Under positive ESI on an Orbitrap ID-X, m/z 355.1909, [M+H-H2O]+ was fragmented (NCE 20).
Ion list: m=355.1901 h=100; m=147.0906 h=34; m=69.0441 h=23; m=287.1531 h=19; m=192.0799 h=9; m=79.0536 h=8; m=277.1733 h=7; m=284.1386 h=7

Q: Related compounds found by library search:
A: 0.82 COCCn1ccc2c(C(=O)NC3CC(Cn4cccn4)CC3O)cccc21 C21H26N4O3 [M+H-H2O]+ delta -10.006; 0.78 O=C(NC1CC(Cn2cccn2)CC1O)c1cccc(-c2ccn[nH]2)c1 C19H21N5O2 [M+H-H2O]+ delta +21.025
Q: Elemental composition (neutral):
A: C23H24N4O
Q: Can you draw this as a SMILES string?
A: N#Cc1ccccc1-c1ccc(CNC2CC(Cn3cccn3)CC2O)cc1
